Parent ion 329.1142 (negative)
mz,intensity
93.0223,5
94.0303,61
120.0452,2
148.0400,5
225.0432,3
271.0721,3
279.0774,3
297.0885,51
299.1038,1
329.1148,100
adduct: [M-H]-
formula: C17H18N2O5
fragments: 297.0885 C16H13N2O4-, 94.0303 C5H4NO-, 93.0223 C5H3NO-
groups: amide; methoxy; benzene ring; pyridine
smiles: COCCN(Cc1ccc2c(c1)OCO2)C(=O)c1cc(O)ccn1
instrument: Bruker timsTOF Pro 2
collision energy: stepped 20/40/60 eV
ccs: 183.7
